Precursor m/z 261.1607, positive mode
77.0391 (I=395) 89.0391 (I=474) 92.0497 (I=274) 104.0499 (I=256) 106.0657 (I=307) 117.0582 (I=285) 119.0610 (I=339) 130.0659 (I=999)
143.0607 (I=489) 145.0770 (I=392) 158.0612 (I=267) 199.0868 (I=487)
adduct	[M+H]+
candidate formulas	C8H20N8S (+1.0 ppm), C14H25ClO2 (-3.4 ppm), C15H20N2O2 (+3.6 ppm), C12H24N2O2S (-9.3 ppm); 9 CHNOPSFCl formulas within 10 ppm
formula	C15H20N2O2
fragments	199.0868 C12H11N2O+, 143.0607 C9H7N2+, 130.0659 C9H8N+
diagnostic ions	77.0391 = phenyl
groups	methoxy; aniline nitrogen; benzene ring
smiles	c1(NC(CC)COC)cccc(-c2nc(C)co2)c1
name	N-(1-methoxybutan-2-yl)-3-(4-methyl-1,3-oxazol-2-yl)aniline
instrument	Bruker timsTOF Pro 2
collision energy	60 eV
ccs	163.8
